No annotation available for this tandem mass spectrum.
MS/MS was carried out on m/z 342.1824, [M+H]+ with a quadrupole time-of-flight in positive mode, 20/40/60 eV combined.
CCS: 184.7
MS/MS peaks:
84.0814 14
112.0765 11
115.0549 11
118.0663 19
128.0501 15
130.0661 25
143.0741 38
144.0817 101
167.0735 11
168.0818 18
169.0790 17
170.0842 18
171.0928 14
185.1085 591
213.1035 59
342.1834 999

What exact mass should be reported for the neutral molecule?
341.1739
What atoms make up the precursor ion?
C19H24N3O3+
What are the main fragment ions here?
213.1035 C13H13N2O+; 185.1085 C12H13N2+
Loss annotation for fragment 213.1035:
C6H11NO2
Which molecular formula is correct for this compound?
C19H23N3O3
In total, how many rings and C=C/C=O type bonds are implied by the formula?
10
Proposed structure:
Cc1nn(-c2ccccc2)c(C)c1CC(=O)N1CCC(C)(C(=O)O)C1
Common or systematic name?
1-[2-(3,5-dimethyl-1-phenyl-1H-pyrazol-4-yl)acetyl]-3-methylpyrrolidine-3-carboxylic acid
